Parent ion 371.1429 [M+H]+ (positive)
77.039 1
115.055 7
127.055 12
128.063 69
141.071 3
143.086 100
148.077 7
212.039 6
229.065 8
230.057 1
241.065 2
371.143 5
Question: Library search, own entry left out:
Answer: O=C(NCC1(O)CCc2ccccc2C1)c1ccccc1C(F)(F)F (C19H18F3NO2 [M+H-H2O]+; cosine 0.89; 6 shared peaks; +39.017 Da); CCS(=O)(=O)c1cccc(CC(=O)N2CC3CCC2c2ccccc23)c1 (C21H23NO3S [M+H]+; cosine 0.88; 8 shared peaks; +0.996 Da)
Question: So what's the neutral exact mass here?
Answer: 370.1351
Question: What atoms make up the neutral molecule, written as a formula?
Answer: C20H22N2O3S
Question: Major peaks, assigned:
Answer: 148.077 C9H10NO+; 143.086 C11H11+; 128.063 C10H8+; 127.055 C10H7+; 115.055 C9H7+
Question: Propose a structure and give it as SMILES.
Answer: CC(=O)Nc1cc(S(=O)(=O)N2CC3CCC2c2ccccc23)ccc1C
Question: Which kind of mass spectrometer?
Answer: Bruker timsTOF Pro 2
Question: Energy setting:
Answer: 20/40/60 eV combined
Question: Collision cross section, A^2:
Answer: 183.9
